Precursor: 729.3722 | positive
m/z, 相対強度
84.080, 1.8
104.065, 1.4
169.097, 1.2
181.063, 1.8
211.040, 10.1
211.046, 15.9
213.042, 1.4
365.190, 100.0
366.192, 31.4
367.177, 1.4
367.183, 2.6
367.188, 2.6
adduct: [2M+H]+
neutral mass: 364.1821
formula: C19H28N2O3S
precursor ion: C38H57N4O6S2+
fragments: 365.190 C19H29N2O3S+
smiles: Cc1c(C)cc(S(C)(=O)=O)cc1C(=O)N1CCCCC1C1CCNC1
instrument: Bruker timsTOF Pro 2
collision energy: 60 eV
ccs: 261.4
